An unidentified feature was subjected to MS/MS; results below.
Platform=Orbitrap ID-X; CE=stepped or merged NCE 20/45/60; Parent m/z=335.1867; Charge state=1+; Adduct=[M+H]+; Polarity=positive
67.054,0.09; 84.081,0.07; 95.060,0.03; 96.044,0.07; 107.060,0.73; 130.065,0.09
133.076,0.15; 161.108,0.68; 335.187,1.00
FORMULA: C20H22N4O
GROUPS: amide, aniline nitrogen, nitrile, benzene ring, pyridine, pyrrolidine
SMILES: N#Cc1ccc(CCC(=O)NCC2CCCN2c2ccccn2)cc1
